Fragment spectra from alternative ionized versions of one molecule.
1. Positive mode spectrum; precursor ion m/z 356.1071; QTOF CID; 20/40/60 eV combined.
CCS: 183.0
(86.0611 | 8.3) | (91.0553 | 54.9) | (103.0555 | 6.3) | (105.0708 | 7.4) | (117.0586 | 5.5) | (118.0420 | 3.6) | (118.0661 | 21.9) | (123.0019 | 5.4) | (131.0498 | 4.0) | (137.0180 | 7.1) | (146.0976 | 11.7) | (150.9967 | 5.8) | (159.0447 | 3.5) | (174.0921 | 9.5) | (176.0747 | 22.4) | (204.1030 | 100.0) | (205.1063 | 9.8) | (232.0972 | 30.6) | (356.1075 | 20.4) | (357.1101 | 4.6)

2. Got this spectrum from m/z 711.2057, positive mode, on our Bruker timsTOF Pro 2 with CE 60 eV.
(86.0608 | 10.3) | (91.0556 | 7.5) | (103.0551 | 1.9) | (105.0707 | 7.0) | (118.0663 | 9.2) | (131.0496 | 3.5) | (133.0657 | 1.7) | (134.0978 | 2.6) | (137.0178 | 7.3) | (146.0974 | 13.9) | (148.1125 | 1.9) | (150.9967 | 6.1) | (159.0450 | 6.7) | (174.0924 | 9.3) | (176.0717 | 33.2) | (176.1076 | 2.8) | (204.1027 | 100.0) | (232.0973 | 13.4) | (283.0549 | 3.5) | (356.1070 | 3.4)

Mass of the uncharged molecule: 355.0998 from 356.1071 as [M+H]+; 355.0992 from 711.2057 as [2M+H]+.
FORMULA	C18H17N3O3S
FRAGMENTS	from the [M+H]+ precursor, 204.1030 C12H14NO2+, 174.0921 C11H12NO+, 146.0976 C10H12N+, 118.0661 C8H8N+, 91.0553 C7H7+
SMILES	CCN1C(=O)COC(c2nc(-c3cccs3)no2)C1c1ccccc1
NAME	rac-(5R,6S)-4-ethyl-5-phenyl-6-[3-(thiophen-2-yl)-1,2,4-oxadiazol-5-yl]morpholin-3-one
